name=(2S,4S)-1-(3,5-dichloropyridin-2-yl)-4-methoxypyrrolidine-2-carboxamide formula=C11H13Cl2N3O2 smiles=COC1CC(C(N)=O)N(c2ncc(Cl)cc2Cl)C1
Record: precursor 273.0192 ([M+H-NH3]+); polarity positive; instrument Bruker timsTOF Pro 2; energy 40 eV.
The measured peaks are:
142.054 14
145.956 7
150.011 2
151.019 9
177.022 8
178.030 30
185.988 11
212.999 100
Collision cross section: 157.2
